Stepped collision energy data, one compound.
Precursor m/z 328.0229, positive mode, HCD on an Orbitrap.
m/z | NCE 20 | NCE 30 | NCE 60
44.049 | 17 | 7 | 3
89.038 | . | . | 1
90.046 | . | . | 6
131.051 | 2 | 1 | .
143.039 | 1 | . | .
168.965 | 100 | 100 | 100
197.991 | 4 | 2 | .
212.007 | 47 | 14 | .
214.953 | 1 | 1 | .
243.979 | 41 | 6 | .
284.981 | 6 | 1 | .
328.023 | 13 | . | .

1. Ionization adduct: [M+H]+
2. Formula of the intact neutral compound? C11H14BrN5S
3. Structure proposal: Cn1nnnc1SCCNCc1ccc(Br)cc1
